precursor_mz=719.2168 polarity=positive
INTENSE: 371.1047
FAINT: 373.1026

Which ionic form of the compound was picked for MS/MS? [2M+Na]+. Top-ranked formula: C17H20N2O4S. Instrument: Bruker timsTOF Pro 2. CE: stepped 20/40/60 eV. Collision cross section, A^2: 252.6.
